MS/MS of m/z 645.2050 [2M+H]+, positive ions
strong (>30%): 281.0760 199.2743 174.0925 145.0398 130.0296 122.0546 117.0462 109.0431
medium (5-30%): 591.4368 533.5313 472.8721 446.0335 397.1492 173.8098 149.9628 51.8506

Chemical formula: C16H11FN6O
What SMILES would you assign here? Fc1ccc(Cc2noc(-c3cccc(-n4cnnn4)c3)n2)cc1
Which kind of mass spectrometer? Bruker timsTOF Pro 2
CE: 60 eV
Collision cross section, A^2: 235.8
